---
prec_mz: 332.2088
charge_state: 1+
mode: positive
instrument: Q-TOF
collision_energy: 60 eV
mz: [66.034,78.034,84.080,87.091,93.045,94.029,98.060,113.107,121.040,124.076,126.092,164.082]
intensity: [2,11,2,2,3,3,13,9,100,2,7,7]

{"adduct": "[M+H]+", "formula": "C17H25N5O2", "smiles": "O=C(NCCN1CCN(C(=O)C2CCC2)CC1)Nc1cccnc1"}
